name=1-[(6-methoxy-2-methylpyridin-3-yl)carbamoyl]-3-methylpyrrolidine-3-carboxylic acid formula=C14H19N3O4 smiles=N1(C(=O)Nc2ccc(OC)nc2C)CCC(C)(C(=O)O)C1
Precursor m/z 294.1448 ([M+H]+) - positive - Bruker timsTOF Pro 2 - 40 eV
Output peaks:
BIG PEAKS, 30-100%: 150.043 [C7H6N2O2+]	165.066 [C8H9N2O2+]
MID-SIZE PEAKS, 5-30%: 122.048 [C6H6N2O+]	133.040 [C7H5N2O+]
SMALL PEAKS, 0-5%: 105.045 [C6H5N2+]
